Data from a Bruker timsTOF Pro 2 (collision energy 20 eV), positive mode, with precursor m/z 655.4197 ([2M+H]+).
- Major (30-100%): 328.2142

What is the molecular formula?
C18H25N5O
Fragment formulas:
328.2142 C18H26N5O+
Calc. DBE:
9
Structure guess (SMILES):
CC(NCC(=O)N1CCCCCC1)c1cn(-c2ccccc2)nn1
